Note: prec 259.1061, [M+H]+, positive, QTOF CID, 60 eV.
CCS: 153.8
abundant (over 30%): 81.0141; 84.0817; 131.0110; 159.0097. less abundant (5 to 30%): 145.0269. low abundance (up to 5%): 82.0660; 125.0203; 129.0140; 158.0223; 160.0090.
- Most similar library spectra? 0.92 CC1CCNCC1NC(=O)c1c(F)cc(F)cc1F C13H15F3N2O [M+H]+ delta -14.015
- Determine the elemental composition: C12H13F3N2O
- Product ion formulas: 131.0110 C6H2F3+, 84.0817 C5H10N+, 82.0660 C5H8N+
- Which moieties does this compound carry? amide; secondary amine; benzene ring; piperidine; aryl fluoride
- SMILES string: c1(F)c(C(=O)NC2CCCNC2)ccc(F)c1F
